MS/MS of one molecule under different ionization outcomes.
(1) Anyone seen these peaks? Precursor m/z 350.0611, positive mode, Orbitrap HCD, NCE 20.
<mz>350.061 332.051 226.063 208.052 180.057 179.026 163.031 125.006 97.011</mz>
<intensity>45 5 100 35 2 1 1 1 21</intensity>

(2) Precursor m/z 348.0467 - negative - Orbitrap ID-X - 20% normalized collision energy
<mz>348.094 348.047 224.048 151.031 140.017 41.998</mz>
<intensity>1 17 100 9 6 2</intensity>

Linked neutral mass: 349.0538 from 350.0611 as [M+H]+, 349.0540 from 348.0467 as [M-H]-
1. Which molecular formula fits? C17H16ClNO3S
2. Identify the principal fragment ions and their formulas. from the [M-H]- precursor, 224.048 C11H11ClNO2-; 151.031 C9H8Cl-; 140.017 C6H6NOS-
3. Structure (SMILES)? O=C(O)C1CN(C(=O)Cc2ccsc2)CC1c1ccc(Cl)cc1
